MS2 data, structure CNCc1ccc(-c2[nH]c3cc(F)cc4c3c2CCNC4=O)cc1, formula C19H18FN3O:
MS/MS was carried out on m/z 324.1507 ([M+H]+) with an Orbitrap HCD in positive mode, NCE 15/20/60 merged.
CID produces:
221.0630 7 (C15H8FN+), 235.0787 21 (C16H10FN+), 236.0863 68 (C16H11FN+), 248.0863 3 (C17H11FN+), 264.0814 6 (C17H11FNO+), 293.1080 100 (C18H14FN2O+)
